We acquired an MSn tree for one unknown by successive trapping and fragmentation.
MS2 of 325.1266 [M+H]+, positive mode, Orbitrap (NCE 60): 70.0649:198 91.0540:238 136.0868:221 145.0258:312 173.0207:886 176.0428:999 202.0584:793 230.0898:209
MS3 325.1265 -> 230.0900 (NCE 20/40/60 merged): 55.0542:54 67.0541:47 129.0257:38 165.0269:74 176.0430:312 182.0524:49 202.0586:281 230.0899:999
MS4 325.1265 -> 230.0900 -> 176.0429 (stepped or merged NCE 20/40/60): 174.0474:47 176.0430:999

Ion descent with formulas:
C15H16F3N4O+ -(C5H5NO)-> C10H11F3N3+ -(C4H6)-> C6H5F3N3+
{"formula": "C15H15F3N4O", "smiles": "FC(F)(F)c1ccnc(N2CCC(COc3ccccn3)C2)n1"}
